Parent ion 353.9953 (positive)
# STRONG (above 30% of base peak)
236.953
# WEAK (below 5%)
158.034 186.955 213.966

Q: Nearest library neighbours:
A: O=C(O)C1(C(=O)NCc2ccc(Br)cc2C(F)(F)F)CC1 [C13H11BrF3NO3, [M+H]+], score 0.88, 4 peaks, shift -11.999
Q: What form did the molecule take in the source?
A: [M+H]+
Q: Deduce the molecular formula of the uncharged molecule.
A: C12H11BrF3NO3
Q: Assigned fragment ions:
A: 236.953 C8H5BrF3+, 186.955 C7H5BrF+
Q: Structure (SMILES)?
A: CC(C(=O)O)C(=O)NCc1ccc(Br)cc1C(F)(F)F
Q: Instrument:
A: Bruker timsTOF Pro 2
Q: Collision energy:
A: 40 eV
Q: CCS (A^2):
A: 166.3
